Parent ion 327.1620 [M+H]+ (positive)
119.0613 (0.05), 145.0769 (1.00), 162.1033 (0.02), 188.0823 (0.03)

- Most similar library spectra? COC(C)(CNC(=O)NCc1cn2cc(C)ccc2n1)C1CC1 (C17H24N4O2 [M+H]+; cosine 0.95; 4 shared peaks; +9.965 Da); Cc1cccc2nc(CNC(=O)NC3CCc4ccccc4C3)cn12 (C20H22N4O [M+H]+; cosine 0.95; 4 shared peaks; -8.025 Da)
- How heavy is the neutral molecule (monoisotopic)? 326.1543
- Assigned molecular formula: C18H19FN4O
- Looking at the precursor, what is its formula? C18H20FN4O+
- Sum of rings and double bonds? 11
- Inferred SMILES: n1c(CNC(=O)NCCc2ccc(F)cc2)cn2ccc(C)cc12
- Instrument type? Bruker timsTOF Pro 2
- Collision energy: 40 eV
- Collision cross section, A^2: 169.3
